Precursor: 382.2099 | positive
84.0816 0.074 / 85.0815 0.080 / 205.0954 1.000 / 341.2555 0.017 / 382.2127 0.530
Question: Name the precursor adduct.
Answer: [M+Na]+
Question: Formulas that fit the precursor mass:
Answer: C20H29N3O3 (-0.6 ppm), C11H31FN7O3P (-0.9 ppm), C16H33F3NO2P (+1.6 ppm), C14H30N7O2P (+2.3 ppm), C13H29N9OS (-2.5 ppm); 27 CHNOPSFCl formulas within 10 ppm
Question: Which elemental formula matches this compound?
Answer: C20H29N3O3
Question: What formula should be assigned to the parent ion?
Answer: C20H29N3NaO3+
Question: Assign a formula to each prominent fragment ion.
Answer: 205.0954 C9H14N2NaO2+; 84.0816 C5H10N+
Question: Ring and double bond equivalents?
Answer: 8
Question: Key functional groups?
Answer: amide; methoxy; urea; benzene ring; pyrrolidine
Question: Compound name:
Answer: 3-(4-methoxyphenyl)-N-[4-(methylcarbamoyl)cyclohexyl]pyrrolidine-1-carboxamide
Question: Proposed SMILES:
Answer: c1cc(OC)ccc1C1CCN(C(=O)NC2CCC(C(=O)NC)CC2)C1
Question: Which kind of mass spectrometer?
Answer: Bruker timsTOF Pro 2
Question: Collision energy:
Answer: 40 eV
Question: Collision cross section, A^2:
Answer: 201.8
